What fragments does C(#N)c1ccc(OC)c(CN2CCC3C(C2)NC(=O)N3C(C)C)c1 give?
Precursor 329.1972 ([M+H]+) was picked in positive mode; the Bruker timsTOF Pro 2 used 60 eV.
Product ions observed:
+++ [>30%]: m/z 89.0390 116.0499
++ [5-30%]: m/z 146.0606
+ [<5%]: m/z 90.0343 91.0549 118.0652
